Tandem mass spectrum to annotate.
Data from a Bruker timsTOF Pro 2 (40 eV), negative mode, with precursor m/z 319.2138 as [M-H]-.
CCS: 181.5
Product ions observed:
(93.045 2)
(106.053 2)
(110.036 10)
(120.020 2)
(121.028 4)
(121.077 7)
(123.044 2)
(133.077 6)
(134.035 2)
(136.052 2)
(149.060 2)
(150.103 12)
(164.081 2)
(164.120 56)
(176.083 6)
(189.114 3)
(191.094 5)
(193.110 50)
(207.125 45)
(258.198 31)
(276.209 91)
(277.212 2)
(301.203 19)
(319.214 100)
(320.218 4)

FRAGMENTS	276.209 C16H26N3O-; 258.198 C16H24N3-; 207.125 C10H15N4O-; 193.110 C9H13N4O-; 164.120 C9H14N3-
NEUTRAL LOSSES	CHNO (isocyanic acid) to 276.209
FORMULA	C17H28N4O2
RDBE	6
SMILES	CC1CCC(O)(CN2CCCCC2c2[nH]ncc2C(N)=O)CC1
